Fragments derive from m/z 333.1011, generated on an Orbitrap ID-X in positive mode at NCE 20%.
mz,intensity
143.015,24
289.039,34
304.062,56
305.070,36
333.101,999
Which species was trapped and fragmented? [M+H]+
Which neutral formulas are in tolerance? C15H16N4O3S (-1.5 ppm), C10H19F2N2O6P (-3.2 ppm), C10H20O12 (-5.0 ppm); 36 CHNOPSFCl formulas within 5 ppm
What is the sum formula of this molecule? C15H16N4O3S
MS2 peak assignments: 305.070 C13H13N4O3S+, 304.062 C13H12N4O3S+, 289.039 C12H9N4O3S+
NEUTRAL_LOSSES: C2H4 (ethylene) to 305.070
Unsaturation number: 10
Key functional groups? benzene ring
Which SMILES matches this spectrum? CCOc1cccc(-c2nn3c(=O)c(C)nnc3s2)c1OCC
Exam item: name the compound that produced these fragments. 7-(2,3-diethoxyphenyl)-3-methyl-4H-[1,3,4]thiadiazolo[2,3-c][1,2,4]triazin-4-one
